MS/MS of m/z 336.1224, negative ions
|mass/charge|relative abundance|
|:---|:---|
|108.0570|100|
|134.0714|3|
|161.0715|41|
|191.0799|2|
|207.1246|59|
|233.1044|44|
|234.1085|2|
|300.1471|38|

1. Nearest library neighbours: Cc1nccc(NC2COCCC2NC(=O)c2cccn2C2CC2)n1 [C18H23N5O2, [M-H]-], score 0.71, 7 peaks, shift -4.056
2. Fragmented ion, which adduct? [M+Cl]-
3. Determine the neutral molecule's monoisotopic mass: 301.1539
4. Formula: C15H19N5O2
5. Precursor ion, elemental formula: C15H19ClN5O2-
6. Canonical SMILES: Cc1nccc(NC2COCCC2NC(=O)c2ccc[nH]2)n1
7. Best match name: N-[(3S,4S)-3-[(2-methylpyrimidin-4-yl)amino]oxan-4-yl]-1H-pyrrole-2-carboxamide
8. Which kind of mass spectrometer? Bruker timsTOF Pro 2
9. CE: 40 eV
10. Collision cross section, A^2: 179.7
